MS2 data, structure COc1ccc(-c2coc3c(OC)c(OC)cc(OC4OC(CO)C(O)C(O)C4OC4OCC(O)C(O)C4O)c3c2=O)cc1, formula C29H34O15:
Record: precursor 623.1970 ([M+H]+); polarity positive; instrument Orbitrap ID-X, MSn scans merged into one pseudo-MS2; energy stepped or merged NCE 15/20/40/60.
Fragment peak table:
<peaks>
68.9971 (7.9) C3HO2+
108.0206 (2.3) C6H4O2+
132.0570 (8.3)
133.0649 (3.4)
139.0027 (3.5) C6H3O4+
141.0700 (2.3)
169.0650 (2.5)
197.0599 (2.0)
225.0549 (2.3)
240.0784 (5.2)
267.0653 (2.5) C16H11O4+
268.0732 (7.9) C16H12O4+
271.0603 (33.1)
295.0605 (5.9) C17H11O5+
296.0683 (43.5) C17H12O5+
299.0554 (20.2)
314.0788 (5.1) C17H14O6+
329.1022 (100.0) C18H17O6+
623.1979 (3.2) C29H35O15+
</peaks>
